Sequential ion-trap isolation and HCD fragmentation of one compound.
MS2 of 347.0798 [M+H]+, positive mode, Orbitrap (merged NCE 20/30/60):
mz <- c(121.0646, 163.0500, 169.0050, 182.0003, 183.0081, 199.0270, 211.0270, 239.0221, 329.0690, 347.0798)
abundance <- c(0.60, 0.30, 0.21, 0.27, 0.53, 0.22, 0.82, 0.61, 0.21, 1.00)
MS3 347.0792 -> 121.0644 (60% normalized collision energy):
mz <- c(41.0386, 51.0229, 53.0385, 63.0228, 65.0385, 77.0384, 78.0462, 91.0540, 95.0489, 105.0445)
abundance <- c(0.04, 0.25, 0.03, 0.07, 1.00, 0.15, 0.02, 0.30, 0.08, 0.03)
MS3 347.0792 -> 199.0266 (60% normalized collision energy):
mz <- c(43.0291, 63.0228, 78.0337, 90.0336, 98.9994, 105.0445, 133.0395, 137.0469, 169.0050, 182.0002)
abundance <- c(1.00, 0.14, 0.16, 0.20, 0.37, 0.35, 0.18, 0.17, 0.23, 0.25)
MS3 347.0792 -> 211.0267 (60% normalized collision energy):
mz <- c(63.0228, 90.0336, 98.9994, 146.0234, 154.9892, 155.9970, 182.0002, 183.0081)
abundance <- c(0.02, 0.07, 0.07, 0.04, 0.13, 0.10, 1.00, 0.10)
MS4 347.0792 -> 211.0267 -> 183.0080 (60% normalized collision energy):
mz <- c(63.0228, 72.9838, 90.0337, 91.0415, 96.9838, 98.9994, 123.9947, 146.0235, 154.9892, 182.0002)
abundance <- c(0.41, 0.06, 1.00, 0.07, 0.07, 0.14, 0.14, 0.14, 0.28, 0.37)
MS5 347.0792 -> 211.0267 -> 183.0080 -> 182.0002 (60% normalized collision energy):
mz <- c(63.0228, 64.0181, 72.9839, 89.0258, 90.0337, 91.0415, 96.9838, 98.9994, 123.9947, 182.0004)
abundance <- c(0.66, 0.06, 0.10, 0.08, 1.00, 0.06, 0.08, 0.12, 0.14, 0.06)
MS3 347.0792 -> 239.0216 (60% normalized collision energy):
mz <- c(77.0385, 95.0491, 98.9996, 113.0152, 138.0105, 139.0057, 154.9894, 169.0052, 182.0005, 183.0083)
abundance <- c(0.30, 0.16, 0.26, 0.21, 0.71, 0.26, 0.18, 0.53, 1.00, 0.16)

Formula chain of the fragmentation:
C17H16ClN2O4+ -(C9H7ClN2O3)-> C8H9O+
C17H16ClN2O4+ -(C9H8O2)-> C8H8ClN2O2+
C17H16ClN2O4+ -(C8H8O2)-> C9H8ClN2O2+ -(CH2N)-> C8H6ClNO2+ -(H)-> C8H5ClNO2+
C17H16ClN2O4+ -(C7H8O)-> C10H8ClN2O3+
Q: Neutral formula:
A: C17H15ClN2O4
Q: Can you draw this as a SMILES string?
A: Cc1ccc(OCC(=O)NN=Cc2cc3c(cc2Cl)OCO3)cc1
